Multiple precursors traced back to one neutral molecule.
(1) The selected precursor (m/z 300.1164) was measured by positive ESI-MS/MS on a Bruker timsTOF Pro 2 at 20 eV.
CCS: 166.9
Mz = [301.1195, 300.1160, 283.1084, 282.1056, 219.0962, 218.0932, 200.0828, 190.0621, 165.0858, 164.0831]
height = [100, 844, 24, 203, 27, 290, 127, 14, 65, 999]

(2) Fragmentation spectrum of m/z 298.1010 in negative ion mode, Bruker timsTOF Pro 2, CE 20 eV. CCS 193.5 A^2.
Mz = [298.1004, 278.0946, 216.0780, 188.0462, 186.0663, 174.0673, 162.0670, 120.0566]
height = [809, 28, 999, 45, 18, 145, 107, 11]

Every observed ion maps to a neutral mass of 299.1091 from 300.1164 as [M+H]+; 299.1083 from 298.1010 as [M-H]-.
Formula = C13H15F2N3O3
Fragments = from the [M-H]- precursor, 216.0780 C11H10N3O2-; 188.0462 C9H6N3O2-; 174.0673 C9H8N3O-; 162.0670 C8H8N3O-
Smiles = Cc1ccc(-c2cc(NC(=O)CCOCC(F)F)[nH]n2)o1
Name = 3-(2,2-difluoroethoxy)-N-[3-(5-methylfuran-2-yl)-1H-pyrazol-5-yl]propanamide
